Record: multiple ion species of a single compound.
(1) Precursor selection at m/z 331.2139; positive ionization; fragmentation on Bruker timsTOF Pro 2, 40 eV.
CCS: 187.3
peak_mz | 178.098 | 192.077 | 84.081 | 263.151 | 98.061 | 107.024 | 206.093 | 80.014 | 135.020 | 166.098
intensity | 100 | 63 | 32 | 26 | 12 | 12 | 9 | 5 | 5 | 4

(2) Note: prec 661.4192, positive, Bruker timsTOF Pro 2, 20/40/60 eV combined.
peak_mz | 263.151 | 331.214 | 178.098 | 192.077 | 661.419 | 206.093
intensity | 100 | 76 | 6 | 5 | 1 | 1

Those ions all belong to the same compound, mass 330.2066 from 331.2139 as [M+H]+, 330.2060 from 661.4192 as [2M+H]+.
Molecular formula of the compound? C18H26N4O2. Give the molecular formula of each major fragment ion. from the [M+H]+ precursor, 263.151 C13H19N4O2+, 192.077 C9H10N3O2+, 178.098 C9H12N3O+, 98.061 C5H8NO+, 84.081 C5H10N+. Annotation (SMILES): CC(C1CC1)N(C(=O)Cn1cc(C(=O)N2CCCC2)cn1)C1CC1. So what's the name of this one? N-cyclopropyl-N-(1-cyclopropylethyl)-2-[4-(pyrrolidine-1-carbonyl)-1H-pyrazol-1-yl]acetamide.
